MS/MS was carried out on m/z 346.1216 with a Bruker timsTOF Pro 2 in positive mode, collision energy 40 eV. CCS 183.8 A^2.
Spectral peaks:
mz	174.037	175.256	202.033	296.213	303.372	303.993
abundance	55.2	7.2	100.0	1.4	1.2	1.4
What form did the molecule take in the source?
[M+H]+
What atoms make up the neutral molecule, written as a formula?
C17H19N3O3S
Calculated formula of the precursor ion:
C17H20N3O3S+
What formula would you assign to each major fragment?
202.033 C11H8NOS+, 174.037 C10H8NS+
Annotation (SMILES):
C1N(C(=O)c2cccc(-c3csc(C)n3)c2)CCCC1(O)C(N)=O
